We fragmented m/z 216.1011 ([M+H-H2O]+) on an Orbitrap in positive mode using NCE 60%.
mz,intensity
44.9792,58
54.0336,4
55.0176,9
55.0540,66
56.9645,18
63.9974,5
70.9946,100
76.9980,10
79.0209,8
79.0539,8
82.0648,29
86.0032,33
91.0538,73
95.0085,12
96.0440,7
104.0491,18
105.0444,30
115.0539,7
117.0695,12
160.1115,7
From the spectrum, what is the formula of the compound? C13H15NO3.
